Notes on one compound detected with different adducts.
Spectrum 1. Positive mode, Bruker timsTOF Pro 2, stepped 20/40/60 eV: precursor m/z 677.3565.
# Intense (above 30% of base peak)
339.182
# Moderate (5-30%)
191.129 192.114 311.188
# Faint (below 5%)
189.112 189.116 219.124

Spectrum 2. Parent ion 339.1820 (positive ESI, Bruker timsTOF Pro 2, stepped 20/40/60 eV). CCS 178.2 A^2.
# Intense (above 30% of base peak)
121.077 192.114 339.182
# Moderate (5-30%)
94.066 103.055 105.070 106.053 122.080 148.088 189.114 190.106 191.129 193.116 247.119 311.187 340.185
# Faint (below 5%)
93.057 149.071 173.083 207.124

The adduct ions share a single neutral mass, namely 338.1746 from 677.3565 as [2M+H]+; 338.1747 from 339.1820 as [M+H]+.
Q: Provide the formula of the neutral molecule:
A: C19H22N4O2
Q: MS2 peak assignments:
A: from the [M+H]+ precursor, 192.114 C10H14N3O+, 191.129 C10H15N4+, 189.114 C10H13N4+, 148.088 C8H10N3+, 121.077 C7H9N2+
Q: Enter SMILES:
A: Cc1ccccc1C1C(=O)NCCN1C(=O)c1cc(N(C)C)ccn1
